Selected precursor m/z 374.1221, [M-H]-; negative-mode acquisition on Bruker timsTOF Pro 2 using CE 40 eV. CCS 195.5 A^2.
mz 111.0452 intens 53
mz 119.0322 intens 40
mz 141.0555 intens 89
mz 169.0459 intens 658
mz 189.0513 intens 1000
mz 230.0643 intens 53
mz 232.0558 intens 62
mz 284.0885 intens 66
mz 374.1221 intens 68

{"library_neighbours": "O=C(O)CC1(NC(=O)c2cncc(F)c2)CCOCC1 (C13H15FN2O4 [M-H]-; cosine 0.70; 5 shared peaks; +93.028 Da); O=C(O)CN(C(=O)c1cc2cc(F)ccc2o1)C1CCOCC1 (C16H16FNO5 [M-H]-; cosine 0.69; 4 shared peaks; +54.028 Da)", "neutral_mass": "375.1282", "candidate_formulas": "C20H19F2NO4 (+3.1 ppm), C15H25F4NOS2 (-5.3 ppm), C13H24F2NO7P (+9.4 ppm), C18H18F5NO2 (+9.6 ppm); 101 CHNOPSFCl formulas within 10 ppm", "formula": "C20H19F2NO4", "smiles": "Fc1cc(-c2ccc(F)cc2)ccc1C(=O)NC1(CC(=O)O)CCOCC1", "name": "2-(4-{3,4'-difluoro-[1,1'-biphenyl]-4-amido}oxan-4-yl)acetic acid"}
